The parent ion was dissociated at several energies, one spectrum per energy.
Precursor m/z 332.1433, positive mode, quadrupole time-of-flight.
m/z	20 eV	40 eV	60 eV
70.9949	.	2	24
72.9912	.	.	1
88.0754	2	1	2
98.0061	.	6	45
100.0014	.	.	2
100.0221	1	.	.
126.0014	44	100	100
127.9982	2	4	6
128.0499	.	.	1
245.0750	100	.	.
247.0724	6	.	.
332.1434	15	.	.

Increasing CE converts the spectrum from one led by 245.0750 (C13H13N2OS+) to one led by 126.0014 (C5H4NOS+).
ADDUCT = [M+H]+
FORMULA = C17H21N3O2S
SMILES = c1cccc(C(CNC(=O)c2scnc2C)N2CCOCC2)c1
NAME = 4-methyl-N-[2-(morpholin-4-yl)-2-phenylethyl]-1,3-thiazole-5-carboxamide
